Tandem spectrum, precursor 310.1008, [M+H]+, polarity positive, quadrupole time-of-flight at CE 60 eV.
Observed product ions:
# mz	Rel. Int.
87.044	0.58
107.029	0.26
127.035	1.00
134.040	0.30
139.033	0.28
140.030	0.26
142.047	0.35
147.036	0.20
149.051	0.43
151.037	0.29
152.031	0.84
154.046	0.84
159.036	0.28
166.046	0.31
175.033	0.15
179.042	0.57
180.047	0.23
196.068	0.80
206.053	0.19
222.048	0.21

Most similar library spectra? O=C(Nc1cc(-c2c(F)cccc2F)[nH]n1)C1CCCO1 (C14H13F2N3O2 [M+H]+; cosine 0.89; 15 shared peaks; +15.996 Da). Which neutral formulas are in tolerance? C9H16F5N3OS (+0.3 ppm), C14H13F2N3O3 (+3.3 ppm), C14H16FN3O2S (-3.9 ppm), C8H15F4N3O5 (-4.1 ppm), C14H13F6N (-5.5 ppm); 49 CHNOPSFCl formulas within 10 ppm. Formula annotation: C14H13F2N3O3. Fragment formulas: 196.068 C9H8F2N3+, 179.042 C9H5F2N2+, 87.044 C4H7O2+. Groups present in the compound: amide, benzene ring, pyrazole, aryl fluoride. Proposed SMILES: O=C(Nc1cc(-c2c(F)cccc2F)[nH]n1)C1COCCO1.
